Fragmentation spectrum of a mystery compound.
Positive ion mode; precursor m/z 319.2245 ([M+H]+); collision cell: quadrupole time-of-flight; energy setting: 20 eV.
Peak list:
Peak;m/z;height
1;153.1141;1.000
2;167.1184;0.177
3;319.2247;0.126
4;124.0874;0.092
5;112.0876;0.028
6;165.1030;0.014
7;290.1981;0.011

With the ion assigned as [M+H]+, the free molecule has mass 319.2245 - 1.0073 = 318.2172.
Against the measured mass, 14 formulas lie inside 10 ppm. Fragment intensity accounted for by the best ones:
C16H26N6O +1.3 ppm, 100%
C13H27FN6O2 -2.3 ppm, 100%
C14H31N4O2P -3.9 ppm, 99%
Tied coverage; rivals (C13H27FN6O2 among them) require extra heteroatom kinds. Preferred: C16H26N6O, +1.3 ppm, RDBE 7.
Annotated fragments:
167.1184 C9H15N2O+, loss of C7H12N4
153.1141 C7H13N4+, loss of C9H14N2O
124.0874 C6H10N3+, loss of C10H17N3O
Explained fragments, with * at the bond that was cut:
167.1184 *C1CCCOC1c1cnn(C)c1
153.1141 *CNCc1c(C)nnn1CC
124.0874 *Cc1c(C)nnn1CC
ID: CCn1nnc(C)c1CNCC1CCCOC1c1cnn(C)c1  FORMULA: C16H26N6O
Because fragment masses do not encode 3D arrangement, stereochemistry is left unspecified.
